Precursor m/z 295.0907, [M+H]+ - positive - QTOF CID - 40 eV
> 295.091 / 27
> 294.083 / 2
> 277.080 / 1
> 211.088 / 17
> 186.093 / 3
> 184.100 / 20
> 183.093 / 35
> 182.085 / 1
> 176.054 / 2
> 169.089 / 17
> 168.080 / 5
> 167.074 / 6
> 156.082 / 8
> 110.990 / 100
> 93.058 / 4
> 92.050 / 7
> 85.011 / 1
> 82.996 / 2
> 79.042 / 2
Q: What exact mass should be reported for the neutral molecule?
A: 294.0827
Q: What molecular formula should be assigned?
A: C17H14N2OS
Q: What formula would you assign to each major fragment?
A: 211.088 C13H11N2O+, 184.100 C12H12N2+, 183.093 C12H11N2+, 169.089 C12H11N+, 168.080 C12H10N+, 167.074 C12H9N+, 110.990 C5H3OS+, 92.050 C6H6N+
Q: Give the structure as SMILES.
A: c1cc(Cc2ccc(NC(=O)c3cccs3)cc2)ccn1
